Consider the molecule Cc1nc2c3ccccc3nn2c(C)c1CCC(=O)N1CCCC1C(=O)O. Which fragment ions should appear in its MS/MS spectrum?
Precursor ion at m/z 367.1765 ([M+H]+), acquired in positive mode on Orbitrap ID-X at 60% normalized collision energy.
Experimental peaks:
MZ=70.0648 intensity=348 label=C4H8N+
MZ=167.0728 intensity=51
MZ=197.0945 intensity=45 label=C12H11N3+
MZ=210.1024 intensity=999 label=C13H12N3+
MZ=211.1103 intensity=222 label=C13H13N3+
MZ=224.1182 intensity=62 label=C14H14N3+
MZ=252.1132 intensity=182 label=C15H14N3O+
MZ=270.1239 intensity=144
